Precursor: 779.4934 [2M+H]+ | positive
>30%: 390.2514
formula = C20H31N5O3
instrument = Bruker timsTOF Pro 2
collision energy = 20 eV
ccs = 279.5
